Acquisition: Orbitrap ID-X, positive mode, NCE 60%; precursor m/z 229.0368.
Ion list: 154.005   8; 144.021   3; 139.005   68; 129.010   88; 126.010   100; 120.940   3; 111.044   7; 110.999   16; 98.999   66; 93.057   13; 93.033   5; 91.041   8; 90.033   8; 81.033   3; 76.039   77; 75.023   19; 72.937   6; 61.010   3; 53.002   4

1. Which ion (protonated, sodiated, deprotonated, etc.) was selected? [M+H]+
2. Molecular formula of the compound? C9H9ClN2O3
3. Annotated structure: O=C(O)CNC(=O)Nc1cccc(Cl)c1
4. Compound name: 2-{[(3-chlorophenyl)carbamoyl]amino}acetic acid
